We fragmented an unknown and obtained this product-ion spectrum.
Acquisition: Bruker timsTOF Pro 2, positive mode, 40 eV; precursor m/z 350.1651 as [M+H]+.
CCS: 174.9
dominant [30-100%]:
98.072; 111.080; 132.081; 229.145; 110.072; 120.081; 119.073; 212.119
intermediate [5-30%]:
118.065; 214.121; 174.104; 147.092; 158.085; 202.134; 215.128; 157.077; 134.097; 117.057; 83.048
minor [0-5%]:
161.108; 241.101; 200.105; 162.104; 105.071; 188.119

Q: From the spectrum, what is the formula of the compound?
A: C16H23N5O2S
Q: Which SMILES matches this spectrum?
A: CCc1nc(CNc2ccc(C)c(S(=O)(=O)NC3CC3)c2C)n[nH]1
Q: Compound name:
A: N-cyclopropyl-3-{[(5-ethyl-1H-1,2,4-triazol-3-yl)methyl]amino}-2,6-dimethylbenzene-1-sulfonamide
